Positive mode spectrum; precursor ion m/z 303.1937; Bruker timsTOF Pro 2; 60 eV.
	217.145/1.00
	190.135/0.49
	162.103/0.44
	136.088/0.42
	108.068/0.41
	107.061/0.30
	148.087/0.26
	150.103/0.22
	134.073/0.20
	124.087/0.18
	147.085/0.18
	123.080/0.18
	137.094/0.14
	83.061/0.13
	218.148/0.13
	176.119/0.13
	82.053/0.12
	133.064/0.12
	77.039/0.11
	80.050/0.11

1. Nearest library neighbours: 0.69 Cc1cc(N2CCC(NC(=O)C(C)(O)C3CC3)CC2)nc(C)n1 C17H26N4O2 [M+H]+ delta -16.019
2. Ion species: [M+H]+
3. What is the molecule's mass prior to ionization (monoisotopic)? 302.1855
4. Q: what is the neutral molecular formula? C15H22N6O
5. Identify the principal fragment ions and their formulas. 190.135 C11H16N3+; 162.103 C9H12N3+; 150.103 C8H12N3+; 148.087 C8H10N3+; 136.088 C7H10N3+; 134.073 C7H8N3+; 108.068 C6H8N2+; 107.061 C6H7N2+
6. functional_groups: methoxy; piperidine; pyrimidine
7. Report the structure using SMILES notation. COCc1n[nH]c(C2CCCCN2c2cc(C)nc(C)n2)n1
